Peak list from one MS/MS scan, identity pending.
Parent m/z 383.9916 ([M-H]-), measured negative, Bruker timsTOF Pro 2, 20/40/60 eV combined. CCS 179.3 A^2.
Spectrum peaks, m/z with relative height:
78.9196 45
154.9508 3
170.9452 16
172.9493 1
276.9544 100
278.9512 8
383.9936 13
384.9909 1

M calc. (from [M-H]-): 383.9916 + 1.0073 = 384.9989 Da
Elemental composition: C15H16BrNO4S, +1.4 ppm, RDBE 8.
The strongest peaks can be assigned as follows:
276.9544 C9H10BrO3S-, loss of C6H5NO
170.9452 C6H4BrO-, loss of C9H11NO3S
78.9196 Br-, loss of C15H15NO4S; bromide
Structural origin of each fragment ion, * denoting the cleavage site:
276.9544 *S(=O)(=O)c1ccc(Br)c(OCCC)c1
170.9452 *Oc1cc(*)ccc1Br
ID: c1cccc(NS(=O)(=O)c2ccc(Br)c(OCCC)c2)c1O  FORMULA: C15H16BrNO4S
